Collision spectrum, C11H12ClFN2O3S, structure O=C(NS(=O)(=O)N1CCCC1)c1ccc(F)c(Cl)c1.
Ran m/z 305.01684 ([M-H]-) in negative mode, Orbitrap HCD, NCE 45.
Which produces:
41.99799, 0.453 "CNO-" | 128.99065, 0.023 "C6H3ClF-" | 153.98573, 0.032 | 170.98833, 0.030 |
171.99615, 0.053 | 234.95018, 0.247 | 305.01584, 1.000 "C11H11ClFN2O3S-"
